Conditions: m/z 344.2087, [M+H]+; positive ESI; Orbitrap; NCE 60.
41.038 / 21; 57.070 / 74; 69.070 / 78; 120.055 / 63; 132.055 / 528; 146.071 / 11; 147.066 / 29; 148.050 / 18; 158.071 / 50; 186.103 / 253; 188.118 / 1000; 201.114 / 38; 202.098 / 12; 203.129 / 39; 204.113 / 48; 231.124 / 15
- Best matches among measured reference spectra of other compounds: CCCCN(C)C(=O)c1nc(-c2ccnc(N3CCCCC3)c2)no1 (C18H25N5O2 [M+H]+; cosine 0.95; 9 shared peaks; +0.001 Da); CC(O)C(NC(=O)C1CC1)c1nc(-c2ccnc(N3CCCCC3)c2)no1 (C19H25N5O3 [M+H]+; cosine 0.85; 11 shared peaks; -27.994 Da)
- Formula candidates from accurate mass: C9H27FN9O2P (+1.4 ppm), C18H25N5O2 (+1.7 ppm), C13H26ClN9 (+4.2 ppm); 14 CHNOPSFCl formulas within 5 ppm
- Predicted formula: C18H25N5O2
- Which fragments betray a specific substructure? 57.070 = butyl cation
- Identify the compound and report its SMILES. c1(CNC(=O)C(C)(C)C)nc(-c2ccc(N3CCCCC3)nc2)no1
